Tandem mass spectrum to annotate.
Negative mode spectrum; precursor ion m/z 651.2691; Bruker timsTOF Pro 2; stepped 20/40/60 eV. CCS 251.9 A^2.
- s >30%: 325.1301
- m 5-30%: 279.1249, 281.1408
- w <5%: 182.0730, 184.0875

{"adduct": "[2M-H]-", "formula": "C17H18N4O3", "smiles": "n1nc(Nc2cccc(C(=O)N3CCC(C(=O)O)C3)c2)ccc1C", "name": "1-{3-[(6-methylpyridazin-3-yl)amino]benzoyl}pyrrolidine-3-carboxylic acid"}
